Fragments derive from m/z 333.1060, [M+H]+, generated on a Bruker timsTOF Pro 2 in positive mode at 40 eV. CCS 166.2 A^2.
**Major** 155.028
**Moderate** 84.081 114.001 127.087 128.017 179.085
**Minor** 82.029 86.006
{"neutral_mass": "332.0977", "precursor_ion": "C12H21N4O3S2+", "fragments": "179.085 C6H15N2O2S+, 155.028 C6H7N2OS+, 128.017 C5H6NOS+, 127.087 C6H11N2O+, 114.001 C4H4NOS+, 86.006 C3H4NS+, 84.081 C5H10N+", "formula": "C12H20N4O3S2", "rdbe": "5", "groups": "amide, aniline nitrogen, sulfonamide, piperidine", "smiles": "CNc1snc(C)c1C(=O)N1CCCC(NS(C)(=O)=O)C1"}
